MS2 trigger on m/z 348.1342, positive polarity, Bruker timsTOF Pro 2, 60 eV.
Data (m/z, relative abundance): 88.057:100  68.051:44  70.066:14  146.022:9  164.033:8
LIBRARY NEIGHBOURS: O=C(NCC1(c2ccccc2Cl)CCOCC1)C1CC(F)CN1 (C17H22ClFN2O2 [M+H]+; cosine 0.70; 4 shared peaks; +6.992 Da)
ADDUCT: [M+H]+
FORMULA: C15H17F4N3O2
FRAGMENTS: 88.057 C4H7FN+; 70.066 C4H8N+; 68.051 C4H6N+
DIAGNOSTIC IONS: 70.066 = pyrrolinium (proline/pyrrolidine immonium)
GROUPS: amide; secondary amine; pyridine; pyrrolidine; trifluoromethyl
SMILES: O=C(C1CC(F)CN1)N1CCC(Oc2ccc(C(F)(F)F)cn2)C1
